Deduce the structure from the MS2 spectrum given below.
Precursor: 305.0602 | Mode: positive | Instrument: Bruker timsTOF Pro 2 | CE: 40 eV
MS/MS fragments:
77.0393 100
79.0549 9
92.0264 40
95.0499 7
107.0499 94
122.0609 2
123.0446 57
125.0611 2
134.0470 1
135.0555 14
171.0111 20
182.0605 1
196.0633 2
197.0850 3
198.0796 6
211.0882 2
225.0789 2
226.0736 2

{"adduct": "[M+H]+", "neutral_mass": "304.0518", "precursor_ion": "C14H13N2O4S+", "fragments": "171.0111 C7H7O3S+, 135.0555 C7H7N2O+, 107.0499 C7H7O+, 95.0499 C6H7O+, 92.0264 C6H4O+, 79.0549 C6H7+, 77.0393 C6H5+", "diagnostic_ions": "77.0393 = phenyl", "formula": "C14H12N2O4S", "rdbe": "10", "groups": "methoxy; sulfonamide; benzene ring", "smiles": "c1ccc2onc(NS(=O)(=O)c3ccc(OC)cc3)c2c1"}
